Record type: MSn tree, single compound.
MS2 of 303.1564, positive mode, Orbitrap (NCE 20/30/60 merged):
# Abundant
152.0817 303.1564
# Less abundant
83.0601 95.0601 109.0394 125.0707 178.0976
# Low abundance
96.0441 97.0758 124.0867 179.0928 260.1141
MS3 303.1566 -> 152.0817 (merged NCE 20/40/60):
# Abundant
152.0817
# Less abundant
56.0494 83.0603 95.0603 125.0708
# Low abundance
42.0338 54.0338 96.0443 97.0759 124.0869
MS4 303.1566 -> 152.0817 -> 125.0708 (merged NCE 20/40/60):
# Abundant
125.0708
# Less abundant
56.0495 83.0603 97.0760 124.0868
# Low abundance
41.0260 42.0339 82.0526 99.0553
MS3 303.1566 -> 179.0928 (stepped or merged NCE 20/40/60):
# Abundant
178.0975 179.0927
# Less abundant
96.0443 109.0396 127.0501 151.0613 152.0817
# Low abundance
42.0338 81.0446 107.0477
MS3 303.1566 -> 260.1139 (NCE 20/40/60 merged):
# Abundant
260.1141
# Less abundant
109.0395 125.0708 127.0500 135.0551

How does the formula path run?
C14H19N6O2+ -(C7H9N3O)-> C7H10N3O+ -(CHN)-> C6H9N2O+
C14H19N6O2+ -(C6H8N2O)-> C8H11N4O+
C14H19N6O2+ -(C2H5N)-> C12H14N5O2+
1. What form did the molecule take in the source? [M+H]+
2. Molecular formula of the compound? C14H18N6O2
3. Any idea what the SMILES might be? COc1ccnc(N2CCN(c3nccn(C)c3=O)CC2)n1
